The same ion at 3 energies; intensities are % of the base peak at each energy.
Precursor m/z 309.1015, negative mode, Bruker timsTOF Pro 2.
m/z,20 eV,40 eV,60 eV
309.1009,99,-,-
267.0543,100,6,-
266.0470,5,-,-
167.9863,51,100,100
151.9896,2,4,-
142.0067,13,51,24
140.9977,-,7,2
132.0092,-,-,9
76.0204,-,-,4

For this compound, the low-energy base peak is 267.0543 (C12H12ClN2O3-) and the high-energy base peak is 167.9863 (C7H3ClNO2-).
Q: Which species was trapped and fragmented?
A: [M-H]-
Q: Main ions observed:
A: 267.0543 C12H12ClN2O3-; 167.9863 C7H3ClNO2-; 142.0067 C6H5ClNO-
Q: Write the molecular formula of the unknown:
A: C15H19ClN2O3
Q: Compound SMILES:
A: CC(C)Oc1c(Cl)cccc1NC(=O)C1CCCC(=O)N1
